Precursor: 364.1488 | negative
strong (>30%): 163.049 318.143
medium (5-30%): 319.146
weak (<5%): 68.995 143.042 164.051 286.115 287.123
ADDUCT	[M+HCOO]-
FORMULA	C14H20F3N3O2
FRAGMENTS	318.143 C14H19F3N3O2-, 163.049 C6H6F3N2-, 143.042 C6H5F2N2-
NEUTRAL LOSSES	CH2O2 (formic acid from the adduct) to 318.143
RDBE	5
SMILES	COC1(C(C)NC(=O)c2cn(CC(F)(F)F)nc2C)CCC1
NAME	N-[1-(1-methoxycyclobutyl)ethyl]-3-methyl-1-(2,2,2-trifluoroethyl)-1H-pyrazole-4-carboxamide
INSTRUMENT	Bruker timsTOF Pro 2
COLLISION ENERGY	20/40/60 eV combined
CCS	181.5
